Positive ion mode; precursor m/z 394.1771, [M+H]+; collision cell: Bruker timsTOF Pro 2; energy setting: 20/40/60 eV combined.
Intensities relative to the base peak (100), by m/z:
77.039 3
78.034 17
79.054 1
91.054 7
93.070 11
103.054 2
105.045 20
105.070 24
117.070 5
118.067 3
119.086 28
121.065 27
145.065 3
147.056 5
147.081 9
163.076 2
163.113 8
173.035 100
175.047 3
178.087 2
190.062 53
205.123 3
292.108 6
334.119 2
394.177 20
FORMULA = C22H23N3O4
SMILES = Cc1ccc(C(CC(=O)OC(C)C)NC(=O)c2cnc3ccccn3c2=O)cc1
